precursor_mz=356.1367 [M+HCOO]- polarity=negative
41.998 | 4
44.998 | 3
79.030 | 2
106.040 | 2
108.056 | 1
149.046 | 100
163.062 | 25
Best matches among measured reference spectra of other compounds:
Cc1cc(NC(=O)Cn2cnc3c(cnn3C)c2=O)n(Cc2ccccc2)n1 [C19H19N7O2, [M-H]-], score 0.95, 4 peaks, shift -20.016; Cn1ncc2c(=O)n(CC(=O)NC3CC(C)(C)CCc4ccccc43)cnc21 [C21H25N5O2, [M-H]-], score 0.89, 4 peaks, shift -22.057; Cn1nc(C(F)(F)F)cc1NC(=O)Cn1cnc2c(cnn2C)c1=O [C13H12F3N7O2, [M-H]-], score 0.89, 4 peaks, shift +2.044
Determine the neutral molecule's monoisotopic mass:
311.1382
Empirical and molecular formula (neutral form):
C16H17N5O2
Q: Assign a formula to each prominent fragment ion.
41.998 CNO-
Please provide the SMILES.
Cc1ccc(NC(=O)Cn2cnc3c(cnn3C)c2=O)cc1C
Instrument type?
Orbitrap ID-X
CE:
60% (normalized)
